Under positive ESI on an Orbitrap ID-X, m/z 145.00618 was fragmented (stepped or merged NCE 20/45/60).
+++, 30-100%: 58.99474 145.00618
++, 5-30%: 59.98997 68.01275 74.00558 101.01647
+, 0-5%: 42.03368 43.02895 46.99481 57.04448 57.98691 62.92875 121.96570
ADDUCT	[M+H]+
NEUTRAL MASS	143.9993
CANDIDATE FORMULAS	C3H6ClFO3 (-0.3 ppm), C4H4N2O2S (-3.1 ppm)
FORMULA	C4H4N2O2S
PRECURSOR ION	C4H5N2O2S+
FRAGMENTS	101.01647 C3H5N2S+
NEUTRAL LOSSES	CO2 (carbon dioxide) to 101.01647
RDBE	4
GROUPS	carboxylic acid
SMILES	O=C(O)Cc1csnn1
